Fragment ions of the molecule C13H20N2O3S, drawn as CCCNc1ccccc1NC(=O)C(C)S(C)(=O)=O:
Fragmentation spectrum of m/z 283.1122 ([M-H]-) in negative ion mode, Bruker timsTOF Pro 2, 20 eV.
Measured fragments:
* 78.9849 → 15.0
* 91.9929 → 4.3
* 107.0164 → 100.0
* 133.0402 → 3.9
* 175.0875 → 79.8
* 283.1112 → 11.0
Collision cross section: 176.4
